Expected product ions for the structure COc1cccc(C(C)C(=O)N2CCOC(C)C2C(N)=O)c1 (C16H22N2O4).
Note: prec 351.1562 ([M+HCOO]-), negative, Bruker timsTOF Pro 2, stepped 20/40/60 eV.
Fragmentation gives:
135.082 (0.14)
143.081 (0.03)
169.062 (1.00)
305.151 (0.19)
